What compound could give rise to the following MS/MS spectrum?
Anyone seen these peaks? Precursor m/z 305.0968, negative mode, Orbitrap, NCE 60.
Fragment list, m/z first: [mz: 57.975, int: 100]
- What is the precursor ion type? [M-H]-
- Fragmentation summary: 57.975 CNS-
- Which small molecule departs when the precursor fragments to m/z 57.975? C14H17NO3
- Which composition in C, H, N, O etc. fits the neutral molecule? C15H18N2O3S
- How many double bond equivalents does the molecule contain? 8
- Does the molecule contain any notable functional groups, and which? ester; benzene ring
- Output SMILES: CC(C)OC(=O)C1C2NC(=S)NC1(C)Oc1ccccc12
